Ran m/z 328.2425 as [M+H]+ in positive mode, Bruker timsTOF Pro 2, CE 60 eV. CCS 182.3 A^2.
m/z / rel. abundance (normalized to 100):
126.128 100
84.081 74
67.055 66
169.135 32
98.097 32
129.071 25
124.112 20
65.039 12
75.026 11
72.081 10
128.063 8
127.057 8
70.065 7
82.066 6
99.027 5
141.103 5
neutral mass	327.2344
precursor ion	C17H34N3OS+
fragments	169.135 C9H17N2O+, 126.128 C8H16N+, 98.097 C6H12N+, 84.081 C5H10N+, 67.055 C5H7+
diagnostic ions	84.081 = tetrahydropyridinium (piperidine type)
formula	C17H33N3OS
rdbe	3
groups	tertiary amine, urea, thioether, piperidine
smiles	CCCN1CCC(NC(=O)N(C)C2CCC(SCC)C2)CC1
